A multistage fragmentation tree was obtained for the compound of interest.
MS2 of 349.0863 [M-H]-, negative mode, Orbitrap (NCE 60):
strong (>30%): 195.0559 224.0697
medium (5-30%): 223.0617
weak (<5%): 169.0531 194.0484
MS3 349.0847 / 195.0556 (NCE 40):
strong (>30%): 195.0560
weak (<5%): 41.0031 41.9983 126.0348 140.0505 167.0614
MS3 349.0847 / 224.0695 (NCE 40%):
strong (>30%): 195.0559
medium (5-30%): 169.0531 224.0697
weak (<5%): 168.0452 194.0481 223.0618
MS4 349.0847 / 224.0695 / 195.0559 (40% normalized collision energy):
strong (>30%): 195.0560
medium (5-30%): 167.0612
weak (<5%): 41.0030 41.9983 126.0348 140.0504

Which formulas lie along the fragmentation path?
C19H14ClN4O-, minus C7H7ClN2 gives C12H7N2O-
C19H14ClN4O-, minus C7H6Cl gives C12H8N4O-, minus HN2 gives C12H7N2O-
FORMULA	C19H15ClN4O
SMILES	Nc1n[nH]c2cc(-c3ccc(=O)n(Cc4cccc(Cl)c4)c3)ccc12
